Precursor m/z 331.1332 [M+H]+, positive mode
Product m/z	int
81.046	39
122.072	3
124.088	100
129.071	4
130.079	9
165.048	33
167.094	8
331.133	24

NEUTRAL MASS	330.1247
FORMULA	C17H19ClN4O
PRECURSOR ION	C17H20ClN4O+
FRAGMENTS	165.048 C10H10Cl+, 130.079 C10H10+, 129.071 C10H9+, 124.088 C6H10N3+, 81.046 C4H5N2+
SMILES	O=C(NC1CCCc2ccc(Cl)cc21)N1CCn2cncc2C1
INSTRUMENT	Bruker timsTOF Pro 2
COLLISION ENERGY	40 eV
CCS	174.2
